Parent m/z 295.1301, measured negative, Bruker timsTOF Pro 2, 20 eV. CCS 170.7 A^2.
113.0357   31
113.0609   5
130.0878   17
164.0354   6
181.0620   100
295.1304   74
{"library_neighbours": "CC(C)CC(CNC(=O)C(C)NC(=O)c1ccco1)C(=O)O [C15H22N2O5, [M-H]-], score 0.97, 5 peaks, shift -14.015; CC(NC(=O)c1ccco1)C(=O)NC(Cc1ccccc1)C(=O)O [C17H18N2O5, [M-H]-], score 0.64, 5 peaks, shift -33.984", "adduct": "[M-H]-", "formula": "C14H20N2O5", "fragments": "181.0620 C8H9N2O3-; 164.0354 C8H6NO3-; 130.0878 C6H12NO2-; 113.0609 C6H9O2-; 113.0357 C4H5N2O2-", "name": "2-({2-[(furan-2-yl)formamido]propanamido}methyl)pentanoic acid", "smiles": "CCCC(CNC(=O)C(C)NC(=O)c1ccco1)C(=O)O"}
